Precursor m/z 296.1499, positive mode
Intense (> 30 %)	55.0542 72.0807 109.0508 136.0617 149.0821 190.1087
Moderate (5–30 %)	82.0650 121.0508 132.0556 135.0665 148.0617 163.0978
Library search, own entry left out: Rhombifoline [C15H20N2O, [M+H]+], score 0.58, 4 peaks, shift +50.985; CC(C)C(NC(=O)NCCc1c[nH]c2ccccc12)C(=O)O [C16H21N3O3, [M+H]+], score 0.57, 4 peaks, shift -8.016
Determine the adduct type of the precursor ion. [M+H]+
Uncharged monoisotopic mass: 295.1433
Candidate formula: C16H17N5O
Fragmentation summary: 190.1087 C9H12N5+, 136.0617 C5H6N5+, 121.0508 C5H5N4+, 72.0807 C4H10N+, 55.0542 C4H7+
Which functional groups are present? benzene ring, pyrazole, pyrimidine
Best-matching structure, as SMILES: CC1(C)CN(c2ncnc3[nH]ncc23)Cc2ccccc2O1
Instrument: Orbitrap ID-X
Energy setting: 60% (normalized)
